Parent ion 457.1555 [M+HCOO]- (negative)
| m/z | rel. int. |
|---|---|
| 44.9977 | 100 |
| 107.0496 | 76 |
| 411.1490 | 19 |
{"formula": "C21H24N4O3S", "fragments": "411.1490 C21H23N4O3S-; 107.0496 C7H7O-", "smiles": "c1cc(OC)ccc1CNC(=O)CSc1nnc(COc2ccccc2C)n1C", "instrument": "Orbitrap ID-X", "collision_energy": "NCE 15"}
